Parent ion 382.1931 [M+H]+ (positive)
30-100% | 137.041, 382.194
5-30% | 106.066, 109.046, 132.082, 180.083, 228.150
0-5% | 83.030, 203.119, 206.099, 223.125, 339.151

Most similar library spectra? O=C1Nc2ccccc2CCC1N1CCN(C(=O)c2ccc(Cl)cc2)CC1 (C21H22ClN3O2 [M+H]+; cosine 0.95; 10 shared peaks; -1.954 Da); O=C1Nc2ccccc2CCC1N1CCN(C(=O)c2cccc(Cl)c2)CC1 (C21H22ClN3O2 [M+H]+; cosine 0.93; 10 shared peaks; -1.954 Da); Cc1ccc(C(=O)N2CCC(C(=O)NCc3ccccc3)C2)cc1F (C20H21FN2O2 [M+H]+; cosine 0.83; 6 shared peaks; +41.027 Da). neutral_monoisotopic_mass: 381.1853. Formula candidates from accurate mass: C23H28NO2P (+0.2 ppm), C22H24FN3O2 (+1.5 ppm), C21H29ClFNO2 (-3.3 ppm), C13H27F4N3O5 (-7.5 ppm); 63 CHNOPSFCl formulas within 10 ppm. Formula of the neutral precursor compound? C22H24FN3O2. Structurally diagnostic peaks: 109.046 = fluorobenzyl. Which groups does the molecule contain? amide, lactam, tertiary amine, benzene ring, piperazine, aryl fluoride. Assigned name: 3-[4-(3-fluoro-4-methylbenzoyl)piperazin-1-yl]-2,3,4,5-tetrahydro-1H-1-benzazepin-2-one. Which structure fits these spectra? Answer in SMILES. Cc1ccc(C(=O)N2CCN(C3CCc4ccccc4NC3=O)CC2)cc1F. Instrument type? Bruker timsTOF Pro 2. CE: 20/40/60 eV combined. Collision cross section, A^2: 197.7.
